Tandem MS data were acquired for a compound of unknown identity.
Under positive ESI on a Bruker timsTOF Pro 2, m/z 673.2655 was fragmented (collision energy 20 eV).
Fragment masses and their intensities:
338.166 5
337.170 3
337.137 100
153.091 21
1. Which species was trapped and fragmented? [2M+H]+
2. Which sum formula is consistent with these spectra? C17H18F2N2O3
3. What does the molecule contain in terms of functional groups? amide, lactam, benzene ring, aryl fluoride
4. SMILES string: O=C1CN(C(=O)C2CC2C2CCOCC2)c2cc(F)c(F)cc2N1
